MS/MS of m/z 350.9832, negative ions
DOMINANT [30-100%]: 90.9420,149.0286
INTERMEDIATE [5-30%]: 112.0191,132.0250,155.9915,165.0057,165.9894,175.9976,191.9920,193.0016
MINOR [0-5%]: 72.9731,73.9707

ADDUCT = [M-H]-
FORMULA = C12H8ClF3N2O3S
FRAGMENTS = 132.0250 C8H3FN-
SMILES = O=C(NCc1ccc(OC(F)F)c(F)c1)c1snc(O)c1Cl
NAME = 4-chloro-N-{[4-(difluoromethoxy)-3-fluorophenyl]methyl}-3-hydroxy-1,2-thiazole-5-carboxamide
INSTRUMENT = Bruker timsTOF Pro 2
COLLISION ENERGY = 60 eV
CCS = 178.5
